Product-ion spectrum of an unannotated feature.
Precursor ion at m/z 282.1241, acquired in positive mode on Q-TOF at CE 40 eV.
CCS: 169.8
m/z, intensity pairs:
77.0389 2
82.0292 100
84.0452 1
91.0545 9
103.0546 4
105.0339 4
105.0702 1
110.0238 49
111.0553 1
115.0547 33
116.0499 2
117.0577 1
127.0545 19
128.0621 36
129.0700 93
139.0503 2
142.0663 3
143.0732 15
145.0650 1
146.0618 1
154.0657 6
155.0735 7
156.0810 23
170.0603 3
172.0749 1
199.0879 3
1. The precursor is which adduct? [M+H]+
2. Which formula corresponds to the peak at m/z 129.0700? C10H9+
3. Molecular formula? C16H15N3O2
4. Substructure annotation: amide; nitrile; benzene ring; pyrrolidine
5. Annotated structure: Cc1cc(C(=O)N2CC(C#N)C(c3ccccc3)C2)on1
